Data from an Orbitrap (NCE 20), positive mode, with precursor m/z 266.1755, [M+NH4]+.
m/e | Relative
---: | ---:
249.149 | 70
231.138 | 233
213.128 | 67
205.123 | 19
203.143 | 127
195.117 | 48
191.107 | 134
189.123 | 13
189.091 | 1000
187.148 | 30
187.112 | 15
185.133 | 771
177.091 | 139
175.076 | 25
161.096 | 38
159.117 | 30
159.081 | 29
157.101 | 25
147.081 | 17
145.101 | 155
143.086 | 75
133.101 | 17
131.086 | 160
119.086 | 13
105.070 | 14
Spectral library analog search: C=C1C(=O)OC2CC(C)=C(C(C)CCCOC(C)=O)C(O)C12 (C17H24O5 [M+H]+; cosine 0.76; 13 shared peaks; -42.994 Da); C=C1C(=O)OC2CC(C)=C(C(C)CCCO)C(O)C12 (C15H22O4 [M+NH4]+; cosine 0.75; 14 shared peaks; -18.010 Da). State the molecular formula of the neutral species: C15H20O3. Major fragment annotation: 231.138 C15H19O2+, 189.091 C12H13O2+, 185.133 C14H17+, 145.101 C11H13+, 131.086 C10H11+. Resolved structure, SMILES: C=C1C(=O)OC23C1CCC(C)C2CCC1(C)OC13. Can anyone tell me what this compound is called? Arteannuin B. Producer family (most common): Asteraceae.
